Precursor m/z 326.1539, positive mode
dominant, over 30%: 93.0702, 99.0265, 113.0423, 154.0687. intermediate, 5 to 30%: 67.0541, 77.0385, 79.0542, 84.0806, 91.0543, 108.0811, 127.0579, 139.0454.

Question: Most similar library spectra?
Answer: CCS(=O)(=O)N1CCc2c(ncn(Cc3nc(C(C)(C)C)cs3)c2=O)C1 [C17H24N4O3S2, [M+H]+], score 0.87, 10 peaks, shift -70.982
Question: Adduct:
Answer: [M+H]+
Question: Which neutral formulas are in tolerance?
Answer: C13H17F2N7O (+1.1 ppm), C15H23N3O3S (+1.9 ppm), C13H25F2N3S2 (+2.5 ppm), C15H20FN3O4 (+8.7 ppm); 37 CHNOPSFCl formulas within 10 ppm
Question: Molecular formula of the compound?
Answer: C15H23N3O3S
Question: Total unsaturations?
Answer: 6
Question: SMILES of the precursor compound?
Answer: CC(C)(C)c1csc(CNC(=O)N2CCC(C(=O)O)CC2)n1
Question: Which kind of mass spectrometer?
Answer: Bruker timsTOF Pro 2
Question: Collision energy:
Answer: 60 eV
Question: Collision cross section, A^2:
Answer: 179.7
